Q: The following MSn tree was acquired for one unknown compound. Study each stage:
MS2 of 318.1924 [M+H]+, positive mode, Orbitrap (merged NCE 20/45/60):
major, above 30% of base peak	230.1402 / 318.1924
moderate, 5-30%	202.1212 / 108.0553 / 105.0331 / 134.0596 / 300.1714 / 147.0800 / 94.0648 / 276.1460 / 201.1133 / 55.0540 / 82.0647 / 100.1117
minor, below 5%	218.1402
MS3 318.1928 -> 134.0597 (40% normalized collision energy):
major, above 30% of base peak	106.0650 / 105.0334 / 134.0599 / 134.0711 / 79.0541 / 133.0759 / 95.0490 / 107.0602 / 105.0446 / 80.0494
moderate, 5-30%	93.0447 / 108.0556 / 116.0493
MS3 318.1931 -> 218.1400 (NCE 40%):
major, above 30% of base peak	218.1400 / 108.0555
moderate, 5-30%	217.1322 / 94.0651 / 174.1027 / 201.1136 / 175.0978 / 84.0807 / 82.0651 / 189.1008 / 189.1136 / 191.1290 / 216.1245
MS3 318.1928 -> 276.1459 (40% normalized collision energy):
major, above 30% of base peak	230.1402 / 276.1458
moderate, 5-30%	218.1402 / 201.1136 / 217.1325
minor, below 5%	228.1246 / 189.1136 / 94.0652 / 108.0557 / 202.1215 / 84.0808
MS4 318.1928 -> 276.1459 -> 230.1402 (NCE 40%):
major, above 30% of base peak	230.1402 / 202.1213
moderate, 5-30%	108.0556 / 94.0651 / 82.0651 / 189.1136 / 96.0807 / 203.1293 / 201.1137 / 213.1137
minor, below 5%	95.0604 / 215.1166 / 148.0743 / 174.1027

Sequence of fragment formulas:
C16H24N5O2+ -(C5H8O2)-> C11H16N5+
C16H24N5O2+ -(C3H6)-> C13H18N5O2+ -(CH2O2)-> C12H16N5+
Formula: C16H23N5O2
Smiles: CC(C)OCC(=O)Nc1c(-c2cnn(C)c2)nc2n1CCCC2
